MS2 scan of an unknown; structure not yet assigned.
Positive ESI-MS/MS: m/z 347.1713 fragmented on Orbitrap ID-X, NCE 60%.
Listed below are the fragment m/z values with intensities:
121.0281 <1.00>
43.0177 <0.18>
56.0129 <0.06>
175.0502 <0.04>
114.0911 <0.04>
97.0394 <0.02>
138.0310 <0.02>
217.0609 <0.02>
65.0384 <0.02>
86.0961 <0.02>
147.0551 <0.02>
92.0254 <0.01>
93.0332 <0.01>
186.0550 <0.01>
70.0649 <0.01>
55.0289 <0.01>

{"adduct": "[M+H]+", "neutral_mass": "346.1641", "fragments": "175.0502 C9H7N2O2+, 121.0281 C7H5O2+, 114.0911 C6H12NO+, 56.0129 C2H2NO+, 43.0177 C2H3O+", "formula": "C17H22N4O4", "smiles": "Cc1nc(COc2ccccc2C(=O)NCC2CN(C)CCO2)no1"}
